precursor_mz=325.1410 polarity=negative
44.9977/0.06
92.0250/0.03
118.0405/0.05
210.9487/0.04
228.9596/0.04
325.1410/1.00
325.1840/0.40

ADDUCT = [M-H]-
FORMULA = C16H18N6O2
INSTRUMENT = Orbitrap ID-X
COLLISION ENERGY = 20% (normalized)
